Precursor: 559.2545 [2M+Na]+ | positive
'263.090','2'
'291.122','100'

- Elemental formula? C15H16N4O
- Fragment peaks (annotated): 291.122 C15H16N4NaO+
- Name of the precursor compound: 1-{11-azatricyclo[6.2.1.0,2,7]undeca-2,4,6-trien-11-yl}-3-(4H-1,2,4-triazol-3-yl)propan-1-one
- Write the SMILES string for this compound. O=C(CCc1nnc[nH]1)N1C2CCC1c1ccccc12
- Which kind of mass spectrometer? Bruker timsTOF Pro 2
- Which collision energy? stepped 20/40/60 eV
- CCS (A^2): 231.2
